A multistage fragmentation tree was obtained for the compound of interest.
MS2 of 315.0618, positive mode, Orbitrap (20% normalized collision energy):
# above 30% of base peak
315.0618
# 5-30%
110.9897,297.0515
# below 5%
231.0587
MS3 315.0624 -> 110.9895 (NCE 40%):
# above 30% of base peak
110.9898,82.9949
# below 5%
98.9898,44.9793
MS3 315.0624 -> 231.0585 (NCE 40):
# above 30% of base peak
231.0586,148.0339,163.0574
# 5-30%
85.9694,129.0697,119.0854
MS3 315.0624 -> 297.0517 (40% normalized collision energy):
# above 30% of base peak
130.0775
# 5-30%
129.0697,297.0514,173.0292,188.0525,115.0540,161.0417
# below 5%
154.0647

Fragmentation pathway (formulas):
C16H15N2OS2+ -(C11H12N2S)-> C5H3OS+
C16H15N2OS2+ -(C4H4S)-> C12H11N2OS+
C16H15N2OS2+ -(H2O)-> C16H13N2S2+
{"adduct": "[M+H]+", "formula": "C16H14N2OS2", "smiles": "Cc1ccc(C)c(-c2csc(NC(=O)c3cccs3)n2)c1", "name": "N-[4-(2,5-dimethylphenyl)-1,3-thiazol-2-yl]thiophene-2-carboxamide"}
